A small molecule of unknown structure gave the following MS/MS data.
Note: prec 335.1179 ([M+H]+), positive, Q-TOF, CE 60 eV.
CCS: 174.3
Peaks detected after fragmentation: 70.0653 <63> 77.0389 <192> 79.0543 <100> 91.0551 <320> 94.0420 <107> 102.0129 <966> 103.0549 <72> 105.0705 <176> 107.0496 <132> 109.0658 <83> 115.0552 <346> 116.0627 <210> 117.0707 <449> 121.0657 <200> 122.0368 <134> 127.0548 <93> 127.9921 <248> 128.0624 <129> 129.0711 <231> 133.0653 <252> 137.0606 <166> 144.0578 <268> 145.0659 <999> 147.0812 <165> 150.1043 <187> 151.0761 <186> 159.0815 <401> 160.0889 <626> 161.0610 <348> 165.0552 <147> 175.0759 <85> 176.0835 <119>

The [M+H]+ assignment implies a neutral mass of 335.1179 - 1.0073 = 334.1106 Da.
Mass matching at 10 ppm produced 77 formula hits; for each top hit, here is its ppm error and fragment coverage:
C12H19FN4O4S -1.4 ppm, 99%
C15H18N4O3S +2.0 ppm, 100%
C13H23N2O4PS -3.0 ppm, 99%
C13H20FN2O5P +3.7 ppm, 99%
C11H17F2N6O2P -3.7 ppm, 100%
Tie-break: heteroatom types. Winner C15H18N4O3S (+2.0 ppm, RDBE 9); runner-up C11H17F2N6O2P needs more element kinds.
My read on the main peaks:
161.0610 C10H9O2+, loss of C5H10N4OS
159.0815 C11H11O+, loss of C4H8N4O2S
145.0659 C10H9O+, loss of C5H10N4O2S
117.0707 C9H9+, loss of C6H10N4O3S
115.0552 C9H7+, loss of C6H12N4O3S
102.0129 C2H4N3S+, loss of C13H15NO3
91.0551 C7H7+, loss of C8H12N4O3S; benzyl/tropylium
Substructures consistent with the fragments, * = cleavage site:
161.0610 *CC(*)c1ccc(OC)c(OC)c1
102.0129 *Nc1nncs1
On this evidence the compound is 2-(3,4-dimethoxyphenyl)-N-(1,3,4-thiadiazol-2-yl)pyrrolidine-1-carboxamide (C15H18N4O3S), SMILES COc1ccc(C2CCCN2C(=O)Nc2nncs2)cc1OC.
